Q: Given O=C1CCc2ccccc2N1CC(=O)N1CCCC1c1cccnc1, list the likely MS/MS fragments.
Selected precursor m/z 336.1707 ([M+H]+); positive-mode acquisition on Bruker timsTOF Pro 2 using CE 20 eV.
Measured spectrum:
{132.0815: 0.04 [C9H10N+] / 149.1081: 0.17 [C9H13N2+] / 160.0763: 0.47 [C10H10NO+] / 188.0717: 1.00 [C11H10NO2+] / 336.1715: 0.11 [C20H22N3O2+]}
Collision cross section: 181.0
